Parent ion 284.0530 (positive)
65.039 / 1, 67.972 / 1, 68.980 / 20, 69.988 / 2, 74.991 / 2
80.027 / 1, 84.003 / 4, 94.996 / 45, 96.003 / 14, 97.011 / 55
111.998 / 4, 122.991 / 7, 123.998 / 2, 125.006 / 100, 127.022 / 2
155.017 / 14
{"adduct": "[M+H]+", "formula": "C11H13N3O2S2", "precursor_ion": "C11H14N3O2S2+", "fragments": "155.017 C7H7O2S+; 125.006 C6H5OS+; 122.991 C6H3OS+; 97.011 C5H5S+; 96.003 C5H4S+; 94.996 C5H3S+; 84.003 C4H4S+", "smiles": "CCc1nnc(SCc2cc(C(=O)OC)cs2)[nH]1", "instrument": "Bruker timsTOF Pro 2", "collision_energy": "60 eV", "ccs": "161.1"}
